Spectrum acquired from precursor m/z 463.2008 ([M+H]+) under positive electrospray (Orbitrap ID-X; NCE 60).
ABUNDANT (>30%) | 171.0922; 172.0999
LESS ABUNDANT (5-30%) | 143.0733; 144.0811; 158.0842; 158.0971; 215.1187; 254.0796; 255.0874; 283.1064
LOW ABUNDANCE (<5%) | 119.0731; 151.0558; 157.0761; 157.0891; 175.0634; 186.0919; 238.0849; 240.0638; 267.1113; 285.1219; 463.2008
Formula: C25H26F4N2O2
Smiles: Cc1ccc2c(NCC(O)(CC(C)(C)c3cc(F)cc4c3OCC4)C(F)(F)F)cccc2n1
Name: Mapracorat
